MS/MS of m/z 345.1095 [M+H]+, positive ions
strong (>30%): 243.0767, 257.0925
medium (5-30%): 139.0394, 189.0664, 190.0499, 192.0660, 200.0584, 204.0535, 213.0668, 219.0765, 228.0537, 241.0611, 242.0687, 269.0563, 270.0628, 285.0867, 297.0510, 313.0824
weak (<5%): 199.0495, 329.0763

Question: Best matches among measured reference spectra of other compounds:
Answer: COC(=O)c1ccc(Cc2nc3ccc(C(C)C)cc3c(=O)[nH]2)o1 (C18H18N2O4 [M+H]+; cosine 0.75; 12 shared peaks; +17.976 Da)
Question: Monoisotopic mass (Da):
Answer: 344.1008
Question: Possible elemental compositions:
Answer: C10H14ClFN10O (-0.7 ppm), C18H20N2OS2 (+1.5 ppm), C23H17FS (-3.7 ppm), C17H16N2O6 (+4.0 ppm), C14H17F5O4 (-7.2 ppm); 91 CHNOPSFCl formulas within 10 ppm
Question: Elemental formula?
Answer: C17H16N2O6
Question: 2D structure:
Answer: COC(=O)c1ccc(Cc2nc3cc(OC)c(OC)cc3c(=O)[nH]2)o1
Question: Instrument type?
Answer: Bruker timsTOF Pro 2
Question: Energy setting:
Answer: 40 eV
Question: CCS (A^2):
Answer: 178.8
